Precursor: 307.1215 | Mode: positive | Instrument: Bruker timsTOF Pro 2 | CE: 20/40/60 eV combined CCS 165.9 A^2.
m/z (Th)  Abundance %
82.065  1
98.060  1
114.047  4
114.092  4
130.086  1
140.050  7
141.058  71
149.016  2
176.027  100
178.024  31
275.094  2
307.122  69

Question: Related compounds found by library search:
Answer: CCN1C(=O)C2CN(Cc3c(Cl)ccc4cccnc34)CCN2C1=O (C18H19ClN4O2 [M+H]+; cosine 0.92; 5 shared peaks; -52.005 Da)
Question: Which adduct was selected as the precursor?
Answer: [M+H]+
Question: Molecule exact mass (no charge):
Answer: 306.1135
Question: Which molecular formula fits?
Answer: C16H19ClN2O2
Question: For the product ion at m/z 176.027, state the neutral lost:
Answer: C6H13NO2
Question: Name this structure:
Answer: [(2S,4S)-1-[(6-chloroquinolin-8-yl)methyl]-4-methoxypyrrolidin-2-yl]methanol
Question: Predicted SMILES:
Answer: c12cccnc1c(CN1CC(OC)CC1CO)cc(Cl)c2
